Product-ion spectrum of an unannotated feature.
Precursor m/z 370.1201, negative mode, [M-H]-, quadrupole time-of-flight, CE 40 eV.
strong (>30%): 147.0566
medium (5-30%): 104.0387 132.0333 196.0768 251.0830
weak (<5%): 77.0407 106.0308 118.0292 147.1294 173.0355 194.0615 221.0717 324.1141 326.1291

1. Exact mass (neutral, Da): 371.1270
2. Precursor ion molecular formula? C22H16N3O3-
3. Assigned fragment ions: 251.0830 C15H11N2O2-; 196.0768 C13H10NO-; 147.0566 C8H7N2O-; 132.0333 C7H4N2O-; 104.0387 C6H4N2-
4. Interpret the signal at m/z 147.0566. C8H7N2O-
5. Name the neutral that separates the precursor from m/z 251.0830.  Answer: C7H5NO
6. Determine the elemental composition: C22H17N3O3
7. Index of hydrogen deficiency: 16
8. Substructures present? amide; benzene ring
9. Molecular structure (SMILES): Cc1nc2cc(NC(=O)c3ccccc3NC(=O)c3ccccc3)ccc2o1
